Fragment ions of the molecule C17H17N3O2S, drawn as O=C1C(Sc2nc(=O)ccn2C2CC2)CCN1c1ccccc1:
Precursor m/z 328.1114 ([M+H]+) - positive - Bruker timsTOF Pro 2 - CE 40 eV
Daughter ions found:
    77.040 (5)
    104.051 (16)
    106.066 (70)
    110.061 (21)
    117.059 (10)
    130.066 (6)
    132.045 (12)
    132.082 (28)
    137.072 (15)
    146.097 (8)
    160.077 (46)
    169.044 (9)
    192.049 (100)
CCS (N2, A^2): 177.9
